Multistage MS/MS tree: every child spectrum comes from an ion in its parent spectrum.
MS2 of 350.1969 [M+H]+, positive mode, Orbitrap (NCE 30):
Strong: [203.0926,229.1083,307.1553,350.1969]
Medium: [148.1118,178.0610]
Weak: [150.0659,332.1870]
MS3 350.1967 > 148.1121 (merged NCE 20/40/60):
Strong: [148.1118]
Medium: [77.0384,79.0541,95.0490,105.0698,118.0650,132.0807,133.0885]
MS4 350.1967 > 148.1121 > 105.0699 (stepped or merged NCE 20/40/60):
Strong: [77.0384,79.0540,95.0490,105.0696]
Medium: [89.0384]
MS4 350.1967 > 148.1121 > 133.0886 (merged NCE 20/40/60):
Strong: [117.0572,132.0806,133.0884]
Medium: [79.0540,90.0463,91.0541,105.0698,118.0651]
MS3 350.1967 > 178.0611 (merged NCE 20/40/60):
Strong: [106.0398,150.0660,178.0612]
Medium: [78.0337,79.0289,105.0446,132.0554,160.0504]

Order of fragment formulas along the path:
C20H24N5O+ -(C10H10N4O)-> C10H14N+ -(C2H5N)-> C8H9+
C20H24N5O+ -(C10H10N4O)-> C10H14N+ -(CH3)-> C9H11N+
1. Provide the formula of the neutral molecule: C20H23N5O
2. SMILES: Cc1ccc(C)c(N2CCN(C(=O)c3cc(C)n4nccc4n3)CC2)c1
3. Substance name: 1-(2,5-DIMETHYLPHENYL)-4-{7-METHYLPYRAZOLO[1,5-A]PYRIMIDINE-5-CARBONYL}PIPERAZINE
